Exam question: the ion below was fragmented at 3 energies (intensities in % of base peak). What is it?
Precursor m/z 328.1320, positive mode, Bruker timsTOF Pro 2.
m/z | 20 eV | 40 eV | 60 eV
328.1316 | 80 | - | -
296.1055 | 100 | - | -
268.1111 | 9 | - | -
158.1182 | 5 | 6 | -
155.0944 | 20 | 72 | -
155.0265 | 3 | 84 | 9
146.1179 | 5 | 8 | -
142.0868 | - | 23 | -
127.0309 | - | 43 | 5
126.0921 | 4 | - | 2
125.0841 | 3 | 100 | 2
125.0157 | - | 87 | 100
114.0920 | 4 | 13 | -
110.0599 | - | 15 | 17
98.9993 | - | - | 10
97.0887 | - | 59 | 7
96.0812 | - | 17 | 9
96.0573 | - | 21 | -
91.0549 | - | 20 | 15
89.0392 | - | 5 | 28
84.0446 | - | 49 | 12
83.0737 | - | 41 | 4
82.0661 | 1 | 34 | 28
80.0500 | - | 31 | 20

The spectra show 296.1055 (C15H19ClNO3+) as the strongest signal at low energy, with 125.0157 (C7H6Cl+) taking its place at high energy.
- By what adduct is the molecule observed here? [M+H]+
- For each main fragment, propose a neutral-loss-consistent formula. 296.1055 C15H19ClNO3+, 155.0944 C8H13NO2+, 155.0265 C8H8ClO+, 142.0868 C7H12NO2+, 127.0309 C7H8Cl+, 125.0841 C7H11NO+, 125.0157 C7H6Cl+, 114.0920 C6H12NO+
- What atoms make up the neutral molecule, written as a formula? C16H22ClNO4
- Translate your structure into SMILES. COCC1CC(OC)CN1C(=O)COc1ccc(Cl)c(C)c1
